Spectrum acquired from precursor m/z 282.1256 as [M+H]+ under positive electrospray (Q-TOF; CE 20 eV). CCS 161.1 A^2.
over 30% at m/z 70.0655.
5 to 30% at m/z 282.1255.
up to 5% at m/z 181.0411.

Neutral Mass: 281.1176
Formula: C13H16FN3O3
Fragments: 70.0655 C4H8N+
Smiles: COC(=O)Nc1cc(NC(=O)C2CCCN2)ccc1F
